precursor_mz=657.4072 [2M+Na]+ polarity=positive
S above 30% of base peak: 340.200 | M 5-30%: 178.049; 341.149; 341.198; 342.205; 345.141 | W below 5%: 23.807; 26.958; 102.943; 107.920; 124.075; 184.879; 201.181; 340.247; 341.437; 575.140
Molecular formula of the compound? C18H27N3O2. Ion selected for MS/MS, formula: C36H54N6NaO4+. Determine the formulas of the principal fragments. 340.200 C18H27N3NaO2+. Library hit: N-(2-methyl-2-phenylpentan-3-yl)-5-oxo-1,4-diazepane-1-carboxamide. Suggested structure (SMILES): CCC(NC(=O)N1CCNC(=O)CC1)C(C)(C)c1ccccc1. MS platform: Bruker timsTOF Pro 2. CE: 40 eV. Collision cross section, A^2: 243.7.
